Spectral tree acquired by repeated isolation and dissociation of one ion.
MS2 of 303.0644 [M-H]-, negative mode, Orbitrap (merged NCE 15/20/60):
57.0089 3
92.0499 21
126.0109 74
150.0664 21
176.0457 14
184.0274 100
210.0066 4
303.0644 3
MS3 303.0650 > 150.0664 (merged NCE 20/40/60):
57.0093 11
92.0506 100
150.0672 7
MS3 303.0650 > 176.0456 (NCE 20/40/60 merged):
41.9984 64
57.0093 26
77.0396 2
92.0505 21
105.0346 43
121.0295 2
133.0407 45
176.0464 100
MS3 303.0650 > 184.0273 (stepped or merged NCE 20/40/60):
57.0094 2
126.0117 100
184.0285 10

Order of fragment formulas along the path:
C14H12ClN4O2- -(C7H4ClNO)-> C7H8N3O-
C14H12ClN4O2- -(C6H6ClN)-> C8H6N3O2-
C14H12ClN4O2- -(C7H5NO)-> C7H7ClN3O-
formula	C14H13ClN4O2
smiles	O=C(NNC(=O)Nc1ccc(Cl)cc1)Nc1ccccc1
